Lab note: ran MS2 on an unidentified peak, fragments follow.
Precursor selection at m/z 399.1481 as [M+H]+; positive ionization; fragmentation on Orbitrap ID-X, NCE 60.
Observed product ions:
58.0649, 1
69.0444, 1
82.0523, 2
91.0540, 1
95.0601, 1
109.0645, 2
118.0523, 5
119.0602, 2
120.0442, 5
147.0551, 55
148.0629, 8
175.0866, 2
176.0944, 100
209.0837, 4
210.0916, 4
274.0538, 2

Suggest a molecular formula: C20H22N4O3S
Enter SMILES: Cc1ccc(S(=O)(=O)Nc2ccccc2C(=O)NCCCn2ccnc2)cc1
